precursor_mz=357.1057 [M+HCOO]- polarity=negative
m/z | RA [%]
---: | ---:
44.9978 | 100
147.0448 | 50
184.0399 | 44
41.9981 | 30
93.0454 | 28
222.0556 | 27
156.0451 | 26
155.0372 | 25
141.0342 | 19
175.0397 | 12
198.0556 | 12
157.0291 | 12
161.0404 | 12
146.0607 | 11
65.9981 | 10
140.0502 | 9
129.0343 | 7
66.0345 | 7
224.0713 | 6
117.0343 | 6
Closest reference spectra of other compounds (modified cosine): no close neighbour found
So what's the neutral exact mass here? 312.1086
Neutral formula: C15H15F3N2O2
What's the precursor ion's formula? C16H16F3N2O4-
Characteristic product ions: 41.9981 = cyanate
Substructures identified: amide; nitrile; benzene ring; trifluoromethyl
Top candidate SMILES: N#CCCCNC(=O)C1Cc2ccccc2OC1C(F)(F)F
Which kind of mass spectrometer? Orbitrap ID-X
CE: 60% (normalized)
